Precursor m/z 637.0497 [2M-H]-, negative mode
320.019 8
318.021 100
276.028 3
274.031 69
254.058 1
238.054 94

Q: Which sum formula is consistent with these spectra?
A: C12H14ClNO5S
Q: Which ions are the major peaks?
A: 318.021 C12H13ClNO5S-, 274.031 C11H13ClNO3S-, 238.054 C11H12NO3S-
Q: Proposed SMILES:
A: C1OCC1(C)CNS(=O)(=O)c1ccc(C(=O)O)c(Cl)c1
Q: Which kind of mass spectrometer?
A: Bruker timsTOF Pro 2
Q: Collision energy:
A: 20/40/60 eV combined
Q: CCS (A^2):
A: 230.8
